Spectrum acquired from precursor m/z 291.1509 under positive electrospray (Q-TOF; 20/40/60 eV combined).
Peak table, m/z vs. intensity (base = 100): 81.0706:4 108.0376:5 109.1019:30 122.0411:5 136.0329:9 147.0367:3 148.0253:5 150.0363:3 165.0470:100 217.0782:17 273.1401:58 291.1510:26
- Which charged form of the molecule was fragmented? [M+H]+
- What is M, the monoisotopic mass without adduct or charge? 290.1431
- What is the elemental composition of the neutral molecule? C16H19FN2O2
- Groups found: benzene ring, aryl fluoride
- Annotation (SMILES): CC1(C)CC(n2ncc3cc(F)ccc3c2=O)C(C)(C)O1
